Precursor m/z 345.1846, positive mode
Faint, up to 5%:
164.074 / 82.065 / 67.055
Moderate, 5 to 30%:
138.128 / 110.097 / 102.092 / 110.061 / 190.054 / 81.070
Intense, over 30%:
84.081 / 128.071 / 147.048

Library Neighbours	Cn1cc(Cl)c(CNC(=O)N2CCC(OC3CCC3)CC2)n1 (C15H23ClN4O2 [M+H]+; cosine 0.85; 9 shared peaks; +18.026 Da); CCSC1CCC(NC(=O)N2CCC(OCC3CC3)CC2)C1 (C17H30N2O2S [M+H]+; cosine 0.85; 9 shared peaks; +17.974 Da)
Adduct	[M+H]+
Neutral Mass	344.1770
Candidate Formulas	C16H28N2O4S (+1.0 ppm), C19H27F3S (-3.6 ppm), C18H29ClO4 (+5.5 ppm), C9H25FN8O3S (+5.5 ppm); 49 CHNOPSFCl formulas within 10 ppm
Formula	C16H28N2O4S
Fragments	147.048 C6H11O2S+, 128.071 C6H10NO2+, 84.081 C5H10N+
Diagnostic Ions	84.081 = tetrahydropyridinium (piperidine type)
Rdbe	4
Smiles	O=C(NCC1CCCS(=O)(=O)C1)N1CCC(OCC2CC2)CC1
Name	4-(cyclopropylmethoxy)-N-[(1,1-dioxo-1lambda6-thian-3-yl)methyl]piperidine-1-carboxamide
Instrument	Bruker timsTOF Pro 2
Collision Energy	40 eV
Ccs	187.4
